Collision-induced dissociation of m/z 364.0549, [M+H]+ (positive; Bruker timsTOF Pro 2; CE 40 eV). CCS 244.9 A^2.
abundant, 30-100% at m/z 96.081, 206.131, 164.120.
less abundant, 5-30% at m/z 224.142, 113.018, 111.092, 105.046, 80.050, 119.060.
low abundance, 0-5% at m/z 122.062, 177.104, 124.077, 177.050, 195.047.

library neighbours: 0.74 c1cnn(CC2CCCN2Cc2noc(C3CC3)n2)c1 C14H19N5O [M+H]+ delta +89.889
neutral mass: 363.0470
formula: C17H18BrNO3
precursor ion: C17H19BrNO3+
smiles: Cc1occc1C(=O)NC1(c2ccc(Br)cc2)CCOCC1
name: N-[4-(4-bromophenyl)oxan-4-yl]-2-methylfuran-3-carboxamide
